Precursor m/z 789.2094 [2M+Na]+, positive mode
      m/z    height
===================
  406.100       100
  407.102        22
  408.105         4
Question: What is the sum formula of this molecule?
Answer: C17H16F3N3O4
Question: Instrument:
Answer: Bruker timsTOF Pro 2
Question: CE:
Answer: 40 eV
Question: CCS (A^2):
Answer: 265.2
